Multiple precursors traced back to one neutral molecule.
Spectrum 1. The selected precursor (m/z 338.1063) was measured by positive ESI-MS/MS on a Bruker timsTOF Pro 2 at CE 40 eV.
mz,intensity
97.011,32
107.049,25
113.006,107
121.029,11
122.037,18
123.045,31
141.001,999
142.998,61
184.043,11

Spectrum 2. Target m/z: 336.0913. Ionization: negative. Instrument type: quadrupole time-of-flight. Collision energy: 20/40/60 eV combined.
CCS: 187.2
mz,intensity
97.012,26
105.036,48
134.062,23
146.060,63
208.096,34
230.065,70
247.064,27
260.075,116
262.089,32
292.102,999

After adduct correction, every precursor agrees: 337.0990 from 338.1063 as [M+H]+; 337.0986 from 336.0913 as [M-H]-.
{"formula": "C16H19NO5S", "fragments": "from the [M-H]- precursor, 292.102 C15H18NO3S-, 260.075 C14H14NO2S-, 230.065 C13H12NOS-, 146.060 C9H8NO-, 105.036 C7H5O-", "smiles": "COCc1ccc(C2COCCN2Cc2ccc(C(=O)O)s2)o1", "name": "5-({3-[5-(methoxymethyl)furan-2-yl]morpholin-4-yl}methyl)thiophene-2-carboxylic acid"}
